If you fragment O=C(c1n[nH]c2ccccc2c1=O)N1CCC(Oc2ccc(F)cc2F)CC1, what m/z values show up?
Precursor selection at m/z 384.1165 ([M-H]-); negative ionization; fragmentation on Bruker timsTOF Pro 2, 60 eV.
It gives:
#m/z;Rel. Int.;Annotation
89.003;0.16;C6HO-
109.009;0.12;
116.038;0.03;C7H4N2-
129.015;1.00;C6H3F2O-
145.040;0.10;C8H5N2O-
200.046;0.05;C10H6N3O2-
254.093;0.04;C14H12N3O2-
